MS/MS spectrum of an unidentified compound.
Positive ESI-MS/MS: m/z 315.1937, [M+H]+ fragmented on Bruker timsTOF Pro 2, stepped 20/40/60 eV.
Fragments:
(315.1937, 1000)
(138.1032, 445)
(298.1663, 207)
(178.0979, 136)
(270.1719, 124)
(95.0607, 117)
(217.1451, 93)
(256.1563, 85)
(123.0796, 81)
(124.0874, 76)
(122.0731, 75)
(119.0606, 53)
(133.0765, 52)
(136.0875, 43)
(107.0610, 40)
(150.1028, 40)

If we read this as [M+H]+, the neutral should be 315.1937 - 1.0073 = 314.1864 Da.
The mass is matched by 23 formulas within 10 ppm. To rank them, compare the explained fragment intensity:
C16H22N6O +2.9 ppm, 100%
C13H23FN6O2 -0.7 ppm, 82%
C14H27N4O2P -2.4 ppm, 69%
C13H26N6OS -7.8 ppm, 69%
Going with C16H22N6O here - most fragments fit it, +2.9 ppm off, RDBE 9.
Fragment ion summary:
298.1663 C16H20N5O+, loss of ammonia (H3N)
270.1719 C15H20N5+, loss of formamide (or NH3 + CO) (CH3NO)
256.1563 C14H18N5+, loss of C2H5NO
217.1451 C12H17N4+, loss of C4H6N2O
178.0979 C9H12N3O+, loss of C7H11N3
138.1032 C7H12N3+, loss of C9H11N3O
95.0607 C5H7N2+, loss of C11H16N4O
Cleavage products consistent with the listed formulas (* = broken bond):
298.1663 *C(=O)CCC(Nc1ccnc(C(C)C)n1)C(*)c1cnn(C)c1
270.1719 *CCC(Nc1ccnc(C(C)C)n1)C(*)c1cnn(C)c1
256.1563 *CC(Nc1ccnc(C(C)C)n1)C(*)c1cnn(C)c1
178.0979 *C1CCC(=O)NC1c1cnn(C)c1
The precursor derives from (5R,6S)-6-(1-methyl-1H-pyrazol-4-yl)-5-{[2-(propan-2-yl)pyrimidin-4-yl]amino}piperidin-2-one (C16H22N6O), SMILES CC(C)c1nccc(NC2CCC(=O)NC2c2cnn(C)c2)n1.
